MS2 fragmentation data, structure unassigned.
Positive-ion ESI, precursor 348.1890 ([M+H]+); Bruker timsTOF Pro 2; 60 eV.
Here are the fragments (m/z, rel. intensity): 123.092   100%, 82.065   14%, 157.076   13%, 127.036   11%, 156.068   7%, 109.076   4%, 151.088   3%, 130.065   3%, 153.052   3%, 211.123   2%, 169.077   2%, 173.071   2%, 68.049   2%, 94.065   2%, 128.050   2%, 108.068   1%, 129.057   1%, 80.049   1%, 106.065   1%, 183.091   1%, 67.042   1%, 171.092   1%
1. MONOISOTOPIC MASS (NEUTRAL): 347.1809
2. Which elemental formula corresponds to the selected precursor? C19H24F2N3O+
3. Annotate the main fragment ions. 151.088 C8H11N2O+; 127.036 C7H5F2+; 123.092 C7H11N2+; 109.076 C6H9N2+; 82.065 C5H8N+
4. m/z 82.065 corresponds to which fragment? C5H8N+
5. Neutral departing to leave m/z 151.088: C11H13F2N
6. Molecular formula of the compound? C19H23F2N3O
7. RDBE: 9
8. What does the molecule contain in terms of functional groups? amide, benzene ring, piperidine, pyrazole, aryl fluoride
9. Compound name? 1-[3-(2,5-difluorophenyl)piperidin-1-yl]-2-(1,3,5-trimethyl-1H-pyrazol-4-yl)ethan-1-one
10. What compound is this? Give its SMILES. Cc1nn(C)c(C)c1CC(=O)N1CCCC(c2cc(F)ccc2F)C1
